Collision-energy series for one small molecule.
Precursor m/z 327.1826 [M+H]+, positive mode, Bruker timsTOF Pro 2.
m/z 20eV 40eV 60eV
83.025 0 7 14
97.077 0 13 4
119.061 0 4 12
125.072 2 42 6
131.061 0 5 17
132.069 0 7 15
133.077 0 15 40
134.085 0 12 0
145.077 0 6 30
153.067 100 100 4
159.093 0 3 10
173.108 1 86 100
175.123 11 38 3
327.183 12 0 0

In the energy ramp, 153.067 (C7H9N2O2+) starts as the base peak and 173.108 (C11H13N2+) ends as it.
Question: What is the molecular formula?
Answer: C18H22N4O2
Question: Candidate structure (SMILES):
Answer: Cc1noc(CCCC(=O)N2CCN(C3CC3)c3ccccc32)n1
